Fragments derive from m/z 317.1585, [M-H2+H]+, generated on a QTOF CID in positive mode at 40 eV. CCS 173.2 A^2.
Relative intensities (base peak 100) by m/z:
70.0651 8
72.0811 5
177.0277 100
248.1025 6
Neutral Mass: 318.1667
Precursor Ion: C14H20F3N4O+
Fragments: 248.1025 C10H13F3N3O+, 177.0277 C6H4F3N2O+, 70.0651 C4H8N+
Diagnostic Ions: 70.0651 = pyrrolinium (proline/pyrrolidine immonium)
Formula: C14H21F3N4O
Rdbe: 5
Groups: amide; tertiary amine; pyrrolidine; pyrazole; trifluoromethyl
Smiles: Cn1nc(C(F)(F)F)cc1C(=O)NCC(C)(C)N1CCCC1
